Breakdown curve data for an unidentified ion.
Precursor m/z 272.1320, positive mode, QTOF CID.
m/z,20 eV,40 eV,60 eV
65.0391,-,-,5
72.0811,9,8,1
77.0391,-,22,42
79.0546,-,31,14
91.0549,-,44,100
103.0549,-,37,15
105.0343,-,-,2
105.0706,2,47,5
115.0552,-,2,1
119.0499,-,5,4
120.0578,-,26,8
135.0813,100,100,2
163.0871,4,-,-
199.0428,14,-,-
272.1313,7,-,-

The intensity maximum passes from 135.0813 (C9H11O+) at low energy to 91.0549 (C7H7+) at high energy.
adduct	[M+H]+
fragments	199.0428 C9H11O3S+; 135.0813 C9H11O+; 120.0578 C8H8O+; 105.0706 C8H9+; 103.0549 C8H7+; 91.0549 C7H7+; 77.0391 C6H5+
formula	C13H21NO3S
smiles	CCN(CC)S(=O)(=O)c1cc(OC)c(C)cc1C
